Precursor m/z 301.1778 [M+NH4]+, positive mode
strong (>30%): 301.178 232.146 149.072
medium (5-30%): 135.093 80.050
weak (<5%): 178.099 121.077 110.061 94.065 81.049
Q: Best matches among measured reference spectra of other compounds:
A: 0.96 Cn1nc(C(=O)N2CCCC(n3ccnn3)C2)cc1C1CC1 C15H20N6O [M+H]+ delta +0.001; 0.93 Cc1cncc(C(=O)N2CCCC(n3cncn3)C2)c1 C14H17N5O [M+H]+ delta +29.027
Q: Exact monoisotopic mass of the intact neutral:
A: 283.1433
Q: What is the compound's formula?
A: C15H17N5O
Q: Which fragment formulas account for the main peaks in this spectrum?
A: 178.099 C9H12N3O+; 149.072 C8H9N2O+; 135.093 C8H11N2+; 110.061 C6H8NO+; 80.050 C5H6N+
Q: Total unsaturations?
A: 10
Q: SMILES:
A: Cn1ccnc1C1OCCC1CNc1cnccc1C#N
Q: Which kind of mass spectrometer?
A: Bruker timsTOF Pro 2
Q: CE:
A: 20/40/60 eV combined
